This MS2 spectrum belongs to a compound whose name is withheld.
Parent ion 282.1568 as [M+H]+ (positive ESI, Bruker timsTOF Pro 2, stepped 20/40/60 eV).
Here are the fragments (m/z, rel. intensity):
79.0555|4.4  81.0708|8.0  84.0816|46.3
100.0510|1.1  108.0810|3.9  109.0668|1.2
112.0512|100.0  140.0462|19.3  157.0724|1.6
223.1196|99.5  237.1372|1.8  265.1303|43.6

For [M+H]+ the neutral molecule weighs 282.1568 - 1.0073 = 281.1495.
Accurate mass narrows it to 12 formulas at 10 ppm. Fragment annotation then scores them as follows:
C9H20FN5O4 -1.5 ppm, 98%
C12H19N5O3 +2.6 ppm, 100%
C10H21F2N5S +3.4 ppm, 69%
C7H20ClN9O +5.7 ppm, 66%
C12H19F4N3 -7.1 ppm, 62%
C12H19N5O3 is favoured by the fragmentation data (+2.6 ppm; RDBE 6).
Assign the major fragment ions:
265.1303 C12H17N4O3+, loss of ammonia (H3N)
223.1196 C10H15N4O2+, loss of C2H5NO
140.0462 C5H6N3O2+, loss of C7H14N2O
112.0512 C4H6N3O+, loss of C8H14N2O2
84.0816 C5H10N+, loss of C7H10N4O3; tetrahydropyridinium (piperidine type)
Which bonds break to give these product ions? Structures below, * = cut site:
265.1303 *C(=O)CC1CCCCN1C(=O)Cn1ncn(C)c1=O
223.1196 *C1CCCCN1C(=O)Cn1ncn(C)c1=O
140.0462 *C(=O)Cn1ncn(C)c1=O
112.0512 *Cn1ncn(C)c1=O
The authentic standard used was 2-{1-[2-(4-methyl-5-oxo-4,5-dihydro-1H-1,2,4-triazol-1-yl)acetyl]piperidin-2-yl}acetamide, C12H19N5O3, SMILES Cn1cnn(CC(=O)N2CCCCC2CC(N)=O)c1=O.
Note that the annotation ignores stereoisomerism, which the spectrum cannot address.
